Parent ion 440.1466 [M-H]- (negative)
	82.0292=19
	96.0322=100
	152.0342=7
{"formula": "C22H23N3O7", "fragments": "82.0292 C4H4NO-", "smiles": "COc1cc(NC(=O)C2C3C=CC4(CN(c5cc(C)on5)C(=O)C24)O3)cc(OC)c1OC", "instrument": "Orbitrap ID-X", "collision_energy": "NCE 60"}
